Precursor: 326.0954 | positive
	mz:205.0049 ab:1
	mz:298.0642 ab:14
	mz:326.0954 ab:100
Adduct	[M+H]+
Formula	C17H15N3O2S
Neutral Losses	C2H4 (ethylene) to 298.0642
Groups	amide, benzene ring, thiophene
Smiles	CCOc1ccc(-c2cccc(NC(=O)c3cccs3)c2)nn1
Instrument	Orbitrap ID-X
Collision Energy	20% (normalized)
